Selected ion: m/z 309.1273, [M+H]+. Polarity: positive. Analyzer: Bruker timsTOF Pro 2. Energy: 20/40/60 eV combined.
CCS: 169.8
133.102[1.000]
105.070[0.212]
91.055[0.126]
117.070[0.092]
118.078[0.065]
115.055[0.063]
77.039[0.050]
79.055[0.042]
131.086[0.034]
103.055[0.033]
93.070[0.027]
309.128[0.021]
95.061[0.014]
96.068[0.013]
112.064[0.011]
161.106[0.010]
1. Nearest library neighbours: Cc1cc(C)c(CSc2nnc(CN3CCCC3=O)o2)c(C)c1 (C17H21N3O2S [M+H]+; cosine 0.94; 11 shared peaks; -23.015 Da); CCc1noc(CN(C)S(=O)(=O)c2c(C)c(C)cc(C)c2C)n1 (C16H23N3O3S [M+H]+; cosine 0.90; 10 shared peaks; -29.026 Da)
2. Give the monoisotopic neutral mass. 308.1195
3. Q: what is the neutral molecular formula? C15H20N2O3S
4. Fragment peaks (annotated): 133.102 C10H13+, 118.078 C9H10+, 117.070 C9H9+, 115.055 C9H7+, 77.039 C6H5+
5. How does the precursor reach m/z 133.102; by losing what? C5H8N2O3S
6. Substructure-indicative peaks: 77.039 = phenyl
7. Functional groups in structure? sulfonamide, benzene ring
8. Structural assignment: c1c(C)c(C)c(S(=O)(=O)Nc2c(C)noc2C)c(C)c1C
